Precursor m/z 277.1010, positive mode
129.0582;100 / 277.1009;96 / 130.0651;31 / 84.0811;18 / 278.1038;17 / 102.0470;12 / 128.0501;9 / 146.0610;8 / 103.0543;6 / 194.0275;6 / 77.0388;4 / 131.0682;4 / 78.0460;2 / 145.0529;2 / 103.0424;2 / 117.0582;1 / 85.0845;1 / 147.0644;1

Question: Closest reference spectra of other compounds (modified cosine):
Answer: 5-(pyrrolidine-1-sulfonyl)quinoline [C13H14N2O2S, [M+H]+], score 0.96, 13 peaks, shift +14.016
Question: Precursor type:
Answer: [M+H]+
Question: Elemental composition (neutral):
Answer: C14H16N2O2S
Question: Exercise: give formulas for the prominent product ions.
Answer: 194.0275 C9H8NO2S+, 129.0582 C9H7N+, 128.0501 C9H6N+, 84.0811 C5H10N+, 77.0388 C6H5+
Question: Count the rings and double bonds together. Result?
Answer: 8
Question: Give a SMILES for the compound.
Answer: O=S(=O)(c1cccc2ncccc12)N1CCCCC1
Question: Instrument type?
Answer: Bruker timsTOF Pro 2
Question: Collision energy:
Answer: stepped 20/40/60 eV
Question: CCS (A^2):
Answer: 162.1
